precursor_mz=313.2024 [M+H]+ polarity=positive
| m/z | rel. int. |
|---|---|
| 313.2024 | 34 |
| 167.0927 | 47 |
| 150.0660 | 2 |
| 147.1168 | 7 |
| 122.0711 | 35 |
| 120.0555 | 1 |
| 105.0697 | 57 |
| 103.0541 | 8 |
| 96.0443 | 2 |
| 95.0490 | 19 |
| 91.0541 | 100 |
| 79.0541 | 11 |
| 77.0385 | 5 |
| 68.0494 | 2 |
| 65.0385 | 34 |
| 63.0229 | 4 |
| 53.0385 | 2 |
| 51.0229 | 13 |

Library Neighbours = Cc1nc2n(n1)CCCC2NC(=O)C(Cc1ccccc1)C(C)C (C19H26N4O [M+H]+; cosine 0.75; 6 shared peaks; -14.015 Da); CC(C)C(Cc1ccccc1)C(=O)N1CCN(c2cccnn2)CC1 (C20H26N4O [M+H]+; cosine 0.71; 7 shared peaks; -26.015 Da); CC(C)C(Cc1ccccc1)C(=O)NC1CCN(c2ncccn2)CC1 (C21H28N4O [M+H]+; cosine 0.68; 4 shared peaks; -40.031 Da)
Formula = C18H24N4O
Fragments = 167.0927 C7H11N4O+, 122.0711 C6H8N3+, 105.0697 C8H9+, 91.0541 C7H7+, 65.0385 C5H5+
Groups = amide, benzene ring
Smiles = CC(C)CC(NC(=O)C1CCn2ncnc2C1)c1ccccc1
Instrument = Orbitrap ID-X, MSn scans merged into one pseudo-MS2
Collision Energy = stepped or merged NCE 20/30/40/60
